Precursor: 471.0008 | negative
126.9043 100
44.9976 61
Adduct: [M+HCOO]-
Neutral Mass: 426.0030
Candidate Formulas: C18H16Cl2N2O2S2 (-1.0 ppm), C18H7ClF4N2O4 (-1.1 ppm), C12H2F4N10O2S (+1.6 ppm), C18H10Cl2F6O (+3.1 ppm), C19H11ClN4O2S2 (+3.3 ppm); 167 CHNOPSFCl formulas within 5 ppm
Formula: C18H16Cl2N2O2S2
Groups: sulfone; aniline nitrogen; thioether; benzene ring; aryl chloride
Smiles: O=S1(=O)CC2N=C(SCc3c(Cl)cccc3Cl)N(c3ccccc3)C2C1
Instrument: Orbitrap ID-X
Collision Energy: NCE 60%
